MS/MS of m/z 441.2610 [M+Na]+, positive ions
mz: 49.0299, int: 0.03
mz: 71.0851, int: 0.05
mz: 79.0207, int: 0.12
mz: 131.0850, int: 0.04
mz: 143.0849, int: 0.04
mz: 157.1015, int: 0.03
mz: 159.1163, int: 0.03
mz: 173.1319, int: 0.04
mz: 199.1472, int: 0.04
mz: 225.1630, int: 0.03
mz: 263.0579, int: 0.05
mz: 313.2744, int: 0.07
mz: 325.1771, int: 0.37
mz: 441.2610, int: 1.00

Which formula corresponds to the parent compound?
C25H38O5
Natural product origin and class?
Polyketides; Cyclic polyketides
Substructures:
ester, lactone, alcohol
Output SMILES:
CCC(C)(C)C(=O)OC1CC(C)C=C2C=CC(C)C(CCC3CC(O)CC(=O)O3)C21
Name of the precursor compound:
simvastatin
Organisms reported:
Neosartorya udagawae, Aspergillus udagawae
Instrument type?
Orbitrap ID-X
Collision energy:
stepped or merged NCE 20/45/60
